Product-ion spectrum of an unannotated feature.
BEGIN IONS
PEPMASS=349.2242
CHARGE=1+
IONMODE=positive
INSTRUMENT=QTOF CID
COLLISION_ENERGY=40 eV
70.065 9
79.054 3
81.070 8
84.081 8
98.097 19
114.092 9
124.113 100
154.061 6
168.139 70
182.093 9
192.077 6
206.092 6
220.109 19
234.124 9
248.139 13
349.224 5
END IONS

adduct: [M+H]+
formula: C18H28N4O3
name: ethyl 4-methyl-2-{[1-(oxan-4-yl)piperidin-4-yl]amino}pyrimidine-5-carboxylate
smiles: CCOC(=O)c1cnc(NC2CCN(C3CCOCC3)CC2)nc1C
